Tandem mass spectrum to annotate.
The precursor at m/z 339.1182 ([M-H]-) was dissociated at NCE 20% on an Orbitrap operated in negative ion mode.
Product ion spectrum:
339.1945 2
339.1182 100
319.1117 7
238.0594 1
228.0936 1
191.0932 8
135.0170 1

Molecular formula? C14H15F3N6O. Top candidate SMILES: O=C(C1CCc2n[nH]nc2C1)N1CCn2c(cnc2C(F)(F)F)C1.
